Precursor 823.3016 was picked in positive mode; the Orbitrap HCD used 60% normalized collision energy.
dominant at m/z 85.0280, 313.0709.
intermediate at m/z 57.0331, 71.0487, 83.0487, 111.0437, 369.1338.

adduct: [M+H]+
formula: C39H50O19
class: Flavonoids / Flavonoid glycosides
np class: Shikimates and Phenylpropanoids; Flavonoids; Flavonols
smiles: C1(O)C(CO)OC(Oc2cc(O)c3c(=O)c(OC4OC(C)C(O)C(O)C4OC4OC(C)C(O)C(O)C4O)c(-c4ccc(OC)cc4)oc3c2CC=C(C)C)C(O)C1O
name: Epimedin C
main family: Berberidaceae
